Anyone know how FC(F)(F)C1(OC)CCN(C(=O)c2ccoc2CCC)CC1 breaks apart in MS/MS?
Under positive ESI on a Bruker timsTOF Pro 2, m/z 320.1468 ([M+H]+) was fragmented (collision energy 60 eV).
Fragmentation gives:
above 30% of base peak: 137.0607 109.0292 108.0215 91.0549 81.0708 [C6H9+] 81.0340 [C5H5O+] 80.0263 79.0550
